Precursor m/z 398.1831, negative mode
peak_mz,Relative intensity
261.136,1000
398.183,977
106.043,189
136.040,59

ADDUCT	[M-H]-
CANDIDATE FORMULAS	C20H25N5O4 (-0.7 ppm), C15H25F4N5O3 (+2.6 ppm), C21H21N9 (-4.0 ppm); 79 CHNOPSFCl formulas within 10 ppm
FORMULA	C20H25N5O4
RDBE	11
SMILES	Cc1cccc(C(=O)NCC2CCn3ncc(C(=O)NC(C)C)c3C2)c1[N+](=O)[O-]
INSTRUMENT	Bruker timsTOF Pro 2
COLLISION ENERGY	stepped 20/40/60 eV
CCS	192.8
